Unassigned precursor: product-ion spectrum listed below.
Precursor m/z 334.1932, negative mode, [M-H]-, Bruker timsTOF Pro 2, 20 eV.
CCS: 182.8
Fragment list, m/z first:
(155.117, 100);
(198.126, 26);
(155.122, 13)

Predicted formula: C18H26FN3O2. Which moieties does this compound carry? amide, urea, benzene ring, aryl fluoride. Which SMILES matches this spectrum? CC(Cc1ccccc1F)NC(=O)NCCNC(=O)C1CCCC1.
